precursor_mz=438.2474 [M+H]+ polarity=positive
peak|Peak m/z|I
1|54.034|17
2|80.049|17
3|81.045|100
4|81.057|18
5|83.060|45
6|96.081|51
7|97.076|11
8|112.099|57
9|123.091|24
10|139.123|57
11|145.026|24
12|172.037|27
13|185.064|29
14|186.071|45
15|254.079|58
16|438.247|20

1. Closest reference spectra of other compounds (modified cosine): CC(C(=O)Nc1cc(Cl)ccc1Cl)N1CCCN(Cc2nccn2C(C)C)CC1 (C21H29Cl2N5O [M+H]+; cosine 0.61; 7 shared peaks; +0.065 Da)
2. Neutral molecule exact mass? 437.2402
3. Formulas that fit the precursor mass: C22H30F3N5O (-0.3 ppm), C18H36ClN5O5 (-0.9 ppm), C19H37ClFN5OS (+2.3 ppm); 35 CHNOPSFCl formulas within 5 ppm
4. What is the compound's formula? C22H30F3N5O
5. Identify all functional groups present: amide; tertiary amine; benzene ring; imidazole; trifluoromethyl
6. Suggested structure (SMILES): FC(F)(F)c1ccccc1NC(=O)C(C)N1CCCN(Cc2nccn2C(C)C)CC1
7. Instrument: Orbitrap ID-X, MSn scans merged into one pseudo-MS2
8. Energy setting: stepped or merged NCE 20/40/45/60
